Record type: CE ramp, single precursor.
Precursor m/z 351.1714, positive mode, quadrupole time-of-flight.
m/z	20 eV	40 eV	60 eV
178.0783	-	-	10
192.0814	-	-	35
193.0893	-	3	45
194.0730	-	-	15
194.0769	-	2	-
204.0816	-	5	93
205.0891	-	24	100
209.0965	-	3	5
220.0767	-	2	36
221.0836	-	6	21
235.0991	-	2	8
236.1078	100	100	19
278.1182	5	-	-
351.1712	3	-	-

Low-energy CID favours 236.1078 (C16H14NO+), whereas high-energy CID favours 205.0891 (C15H11N+).
1. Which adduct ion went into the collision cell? [M+H]+
2. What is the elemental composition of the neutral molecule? C21H22N2O3
3. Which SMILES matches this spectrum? c1(-c2[nH]c3ccccc3c2CCC(=O)N2CCCO2)ccc(OC)cc1
